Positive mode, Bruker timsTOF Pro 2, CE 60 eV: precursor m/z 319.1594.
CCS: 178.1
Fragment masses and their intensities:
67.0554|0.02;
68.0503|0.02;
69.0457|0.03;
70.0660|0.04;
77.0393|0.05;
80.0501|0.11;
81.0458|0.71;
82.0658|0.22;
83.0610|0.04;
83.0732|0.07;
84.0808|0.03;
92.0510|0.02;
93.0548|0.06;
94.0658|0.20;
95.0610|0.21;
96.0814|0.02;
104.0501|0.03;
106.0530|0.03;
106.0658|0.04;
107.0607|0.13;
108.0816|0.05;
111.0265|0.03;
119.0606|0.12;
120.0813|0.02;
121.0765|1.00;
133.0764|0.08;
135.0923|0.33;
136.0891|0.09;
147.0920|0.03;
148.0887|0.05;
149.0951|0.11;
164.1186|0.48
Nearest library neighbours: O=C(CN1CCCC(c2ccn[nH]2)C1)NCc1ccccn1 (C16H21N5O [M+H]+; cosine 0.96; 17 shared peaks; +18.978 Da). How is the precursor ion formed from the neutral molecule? [M+H]+. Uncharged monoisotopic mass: 318.1514. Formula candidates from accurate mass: C11H25F2N2O4P (+0.4 ppm), C10H21F3N4O4 (+2.0 ppm), C16H22N4OS (+2.2 ppm); 34 CHNOPSFCl formulas within 10 ppm. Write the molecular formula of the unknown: C16H22N4OS. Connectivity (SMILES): O=C(CN1CCCC(c2ccn[nH]2)C1)NCCc1cccs1.
